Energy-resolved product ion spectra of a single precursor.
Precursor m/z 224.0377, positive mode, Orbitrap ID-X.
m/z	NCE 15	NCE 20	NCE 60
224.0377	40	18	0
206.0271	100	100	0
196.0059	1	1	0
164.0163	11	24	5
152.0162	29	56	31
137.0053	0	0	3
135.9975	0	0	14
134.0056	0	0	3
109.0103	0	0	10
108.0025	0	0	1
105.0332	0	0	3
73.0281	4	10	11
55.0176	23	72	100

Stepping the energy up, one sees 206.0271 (C10H8NO2S+) lose its lead to 55.0176 (C3H3O+).
So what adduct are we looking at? [M+H]+. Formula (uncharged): C10H9NO3S. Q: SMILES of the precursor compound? O=C(O)CCn1sc2ccccc2c1=O.
